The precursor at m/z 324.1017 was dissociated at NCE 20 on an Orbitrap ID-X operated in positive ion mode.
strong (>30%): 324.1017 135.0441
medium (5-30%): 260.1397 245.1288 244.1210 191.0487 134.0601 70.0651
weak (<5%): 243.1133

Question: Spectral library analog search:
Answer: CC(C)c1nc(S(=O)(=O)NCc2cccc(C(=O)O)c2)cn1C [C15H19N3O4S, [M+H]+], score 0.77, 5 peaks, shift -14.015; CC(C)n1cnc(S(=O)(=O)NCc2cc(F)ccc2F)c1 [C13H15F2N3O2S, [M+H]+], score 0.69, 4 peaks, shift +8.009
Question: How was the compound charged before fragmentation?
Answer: [M+H]+
Question: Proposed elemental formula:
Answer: C14H17N3O4S
Question: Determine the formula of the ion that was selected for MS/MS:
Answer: C14H18N3O4S+
Question: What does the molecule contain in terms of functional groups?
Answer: carboxylic acid; sulfonamide; benzene ring; imidazole
Question: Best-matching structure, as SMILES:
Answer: CCn1cc(S(=O)(=O)NCc2ccc(C(=O)O)cc2)nc1C
